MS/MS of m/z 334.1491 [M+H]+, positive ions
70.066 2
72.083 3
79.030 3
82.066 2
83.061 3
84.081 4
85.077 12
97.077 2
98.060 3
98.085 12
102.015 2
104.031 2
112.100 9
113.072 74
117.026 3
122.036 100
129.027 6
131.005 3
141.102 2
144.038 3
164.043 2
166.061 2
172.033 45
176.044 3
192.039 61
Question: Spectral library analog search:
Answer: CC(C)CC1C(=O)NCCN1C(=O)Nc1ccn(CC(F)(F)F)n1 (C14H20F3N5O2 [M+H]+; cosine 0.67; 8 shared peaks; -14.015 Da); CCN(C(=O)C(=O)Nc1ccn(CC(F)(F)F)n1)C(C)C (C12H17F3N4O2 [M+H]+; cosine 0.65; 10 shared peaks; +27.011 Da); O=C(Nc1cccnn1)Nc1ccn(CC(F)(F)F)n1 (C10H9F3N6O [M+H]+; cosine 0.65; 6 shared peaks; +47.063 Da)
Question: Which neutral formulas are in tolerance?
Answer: C12H25F2NO5S (-1.0 ppm), C13H18F3N5O2 (+1.7 ppm), C18H21ClFN3 (+3.1 ppm), C12H23ClF3N3O2 (-3.8 ppm), C15H21F2NO5 (+9.1 ppm); 47 CHNOPSFCl formulas within 10 ppm
Question: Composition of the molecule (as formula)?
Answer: C13H18F3N5O2
Question: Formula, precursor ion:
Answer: C13H19F3N5O2+
Question: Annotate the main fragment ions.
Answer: 192.039 C6H5F3N3O+, 113.072 C5H9N2O+, 112.100 C6H12N2+, 98.085 C5H10N2+, 85.077 C4H9N2+
Question: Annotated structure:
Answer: C(F)(F)(F)Cn1ccc(NC(=O)C(=O)N2CCCN(C)CC2)n1
Question: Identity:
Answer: 2-(4-methyl-1,4-diazepan-1-yl)-2-oxo-N-[1-(2,2,2-trifluoroethyl)-1H-pyrazol-3-yl]acetamide
Question: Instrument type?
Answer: Bruker timsTOF Pro 2
Question: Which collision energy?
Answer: 60 eV
Question: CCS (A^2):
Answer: 167.3
